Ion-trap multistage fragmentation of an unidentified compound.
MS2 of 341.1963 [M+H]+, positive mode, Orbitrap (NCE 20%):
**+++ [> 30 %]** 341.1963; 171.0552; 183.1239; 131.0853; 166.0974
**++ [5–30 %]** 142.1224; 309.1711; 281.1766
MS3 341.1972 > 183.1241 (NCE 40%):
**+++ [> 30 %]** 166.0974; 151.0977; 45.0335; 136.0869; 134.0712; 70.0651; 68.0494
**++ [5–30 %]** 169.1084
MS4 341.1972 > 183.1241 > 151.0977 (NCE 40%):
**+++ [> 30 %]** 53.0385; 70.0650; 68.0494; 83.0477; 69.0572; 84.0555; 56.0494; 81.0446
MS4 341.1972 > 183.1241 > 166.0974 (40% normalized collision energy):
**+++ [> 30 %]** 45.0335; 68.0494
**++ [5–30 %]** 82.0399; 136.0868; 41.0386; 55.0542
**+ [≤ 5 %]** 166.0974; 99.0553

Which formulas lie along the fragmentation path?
C19H25N4O2+ -(C11H10O)-> C8H15N4O+ -(CH4O)-> C7H11N4+
C19H25N4O2+ -(C11H10O)-> C8H15N4O+ -(H3N)-> C8H12N3O+
Elemental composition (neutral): C19H24N4O2
Give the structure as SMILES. COCc1nc2n(n1)CCCC2NC(=O)C(c1ccccc1)C1CC1
